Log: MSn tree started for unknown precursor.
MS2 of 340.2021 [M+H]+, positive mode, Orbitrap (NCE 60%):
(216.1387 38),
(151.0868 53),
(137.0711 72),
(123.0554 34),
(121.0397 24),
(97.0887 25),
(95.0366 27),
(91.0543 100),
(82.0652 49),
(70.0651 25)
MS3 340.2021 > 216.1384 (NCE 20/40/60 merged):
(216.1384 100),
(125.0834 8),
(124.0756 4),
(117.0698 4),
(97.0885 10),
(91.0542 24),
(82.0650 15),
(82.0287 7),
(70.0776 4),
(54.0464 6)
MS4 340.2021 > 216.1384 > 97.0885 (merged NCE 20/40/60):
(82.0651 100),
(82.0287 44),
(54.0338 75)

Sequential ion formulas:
C20H26N3O2+ -(C6H8N2O)-> C14H18NO+ -(C8H7O)-> C6H11N+
Which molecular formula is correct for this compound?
C20H25N3O2
Output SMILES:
COc1cnccc1N1CCN(C(=O)C(C)Cc2ccccc2)CC1
